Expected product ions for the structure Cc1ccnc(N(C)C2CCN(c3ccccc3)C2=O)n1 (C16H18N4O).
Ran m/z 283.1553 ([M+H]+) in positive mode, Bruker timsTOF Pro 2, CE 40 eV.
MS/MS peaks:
# m/z (Th),Relative
77.0385,7
79.0541,4
94.0654,3
106.0654,100
109.0763,12
121.0767,3
122.0724,4
124.0875,4
132.0810,5
147.0794,4
150.1030,89
162.1029,38
Collision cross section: 166.1
